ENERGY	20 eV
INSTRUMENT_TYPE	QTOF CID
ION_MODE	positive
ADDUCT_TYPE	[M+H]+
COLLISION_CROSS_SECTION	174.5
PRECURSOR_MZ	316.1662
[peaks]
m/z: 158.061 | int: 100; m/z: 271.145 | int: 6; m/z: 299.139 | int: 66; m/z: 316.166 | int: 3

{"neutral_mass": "315.1583", "formula": "C17H21N3O3", "fragments": "299.139 C17H19N2O3+; 271.145 C16H19N2O2+; 158.061 C10H8NO+", "rdbe": "9", "smiles": "c12cccc(C(=O)NCC3(C(N)=O)CCOCC3)c1ccn2C", "name": "N-[(4-carbamoyloxan-4-yl)methyl]-1-methyl-1H-indole-4-carboxamide"}
